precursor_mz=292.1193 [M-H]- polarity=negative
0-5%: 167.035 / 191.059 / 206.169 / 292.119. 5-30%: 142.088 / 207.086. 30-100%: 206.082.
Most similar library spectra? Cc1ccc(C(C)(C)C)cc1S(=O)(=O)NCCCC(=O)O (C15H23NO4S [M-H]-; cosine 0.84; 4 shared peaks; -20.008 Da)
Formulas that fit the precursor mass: C15H19NO5 (+0.9 ppm), C8H16F5N5O (-3.2 ppm), C10H19F4NO4 (+5.3 ppm), C6H18F3N7OS (+6.9 ppm); 23 CHNOPSFCl formulas within 10 ppm
Molecular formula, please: C15H19NO5
Looking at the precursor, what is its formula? C15H18NO5-
What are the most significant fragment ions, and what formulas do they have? 206.082 C11H12NO3-; 191.059 C10H9NO3-; 142.088 C7H12NO2-
Structure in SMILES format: COc1ccc(C(=O)N(CC(C)C(=O)O)C2CC2)c(O)c1
Which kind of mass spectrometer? Bruker timsTOF Pro 2
Collision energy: 20 eV
CCS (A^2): 167.2
